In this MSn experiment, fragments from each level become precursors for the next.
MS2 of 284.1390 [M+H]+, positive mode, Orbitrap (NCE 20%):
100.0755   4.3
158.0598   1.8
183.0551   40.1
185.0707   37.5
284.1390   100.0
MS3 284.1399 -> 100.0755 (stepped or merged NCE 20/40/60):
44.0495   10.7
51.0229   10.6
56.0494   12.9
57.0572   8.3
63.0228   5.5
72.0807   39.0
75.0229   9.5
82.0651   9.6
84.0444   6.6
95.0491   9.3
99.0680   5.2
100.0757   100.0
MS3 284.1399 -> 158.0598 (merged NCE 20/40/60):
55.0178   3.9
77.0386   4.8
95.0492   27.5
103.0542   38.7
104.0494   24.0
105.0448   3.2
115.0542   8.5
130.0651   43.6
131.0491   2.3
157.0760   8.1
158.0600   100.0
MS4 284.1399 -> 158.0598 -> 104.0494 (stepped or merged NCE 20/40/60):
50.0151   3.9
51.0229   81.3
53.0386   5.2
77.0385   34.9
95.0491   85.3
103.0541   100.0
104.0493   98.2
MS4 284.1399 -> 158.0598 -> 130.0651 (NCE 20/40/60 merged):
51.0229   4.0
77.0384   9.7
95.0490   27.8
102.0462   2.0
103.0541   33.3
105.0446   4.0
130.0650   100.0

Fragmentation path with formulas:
C16H18N3O2+ -(C11H8N2O)-> C5H10NO+
Question: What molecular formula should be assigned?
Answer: C16H17N3O2
Question: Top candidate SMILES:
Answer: c1ccccc1-c1ncncc1C(=O)N1CCOC(C)C1
